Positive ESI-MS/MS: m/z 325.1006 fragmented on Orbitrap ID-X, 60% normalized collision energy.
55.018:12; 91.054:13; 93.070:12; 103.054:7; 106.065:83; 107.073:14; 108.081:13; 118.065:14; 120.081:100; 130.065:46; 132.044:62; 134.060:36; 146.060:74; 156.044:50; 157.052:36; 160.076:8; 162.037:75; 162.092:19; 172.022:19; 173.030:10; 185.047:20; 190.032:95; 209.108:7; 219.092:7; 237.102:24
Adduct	[M+H]+
Formula	C18H16N2O2S
Smiles	O=C1Nc2ccccc2C12SCCC(=O)N2c1ccc(C)cc1
